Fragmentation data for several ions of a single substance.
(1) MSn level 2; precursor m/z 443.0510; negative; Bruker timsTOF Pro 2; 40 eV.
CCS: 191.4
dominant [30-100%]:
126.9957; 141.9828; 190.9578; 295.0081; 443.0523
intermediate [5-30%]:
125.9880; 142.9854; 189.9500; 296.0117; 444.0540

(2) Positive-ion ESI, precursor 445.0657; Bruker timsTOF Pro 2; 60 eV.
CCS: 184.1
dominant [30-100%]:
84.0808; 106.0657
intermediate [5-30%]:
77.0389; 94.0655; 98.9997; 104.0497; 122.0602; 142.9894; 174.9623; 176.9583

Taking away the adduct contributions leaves 444.0583 from 443.0510 as [M-H]-, 444.0584 from 445.0657 as [M+H]+.
Candidate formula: C18H21ClN2O5S2
Fragment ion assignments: from the [M-H]- precursor, 190.9578 C6H4ClO3S-; 126.9957 C6H4ClO-
Proposed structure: Cc1ccc(S(=O)(=O)N2CCCCC2)cc1NS(=O)(=O)c1cccc(Cl)c1O
Best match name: 3-chloro-2-hydroxy-N-[2-methyl-5-(piperidine-1-sulfonyl)phenyl]benzene-1-sulfonamide
